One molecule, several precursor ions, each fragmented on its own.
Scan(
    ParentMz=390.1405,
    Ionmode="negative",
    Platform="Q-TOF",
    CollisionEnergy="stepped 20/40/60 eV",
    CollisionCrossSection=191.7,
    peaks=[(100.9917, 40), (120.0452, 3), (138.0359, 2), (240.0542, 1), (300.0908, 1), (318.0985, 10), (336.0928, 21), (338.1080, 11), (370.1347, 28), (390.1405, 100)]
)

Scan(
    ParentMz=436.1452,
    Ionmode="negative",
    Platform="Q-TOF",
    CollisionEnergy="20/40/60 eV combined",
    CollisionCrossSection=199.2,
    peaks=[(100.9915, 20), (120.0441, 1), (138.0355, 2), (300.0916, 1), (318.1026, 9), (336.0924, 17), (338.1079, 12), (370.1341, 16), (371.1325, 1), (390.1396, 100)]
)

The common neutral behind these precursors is 391.1478 from 390.1405 as [M-H]-, 391.1470 from 436.1452 as [M+HCOO]-.
1. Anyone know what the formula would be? C17H24ClF2N3O3
2. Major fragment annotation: from the [M+HCOO]- precursor, 390.1396 C17H23ClF2N3O3-; 370.1341 C17H22ClFN3O3-; 338.1079 C16H18ClFN3O2-; 336.0924 C16H16ClFN3O2-; 100.9915 C3H2ClN2-
3. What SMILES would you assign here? COC1(C(=O)NC2CC(Cn3cc(Cl)cn3)CC2O)CCC(F)(F)CC1
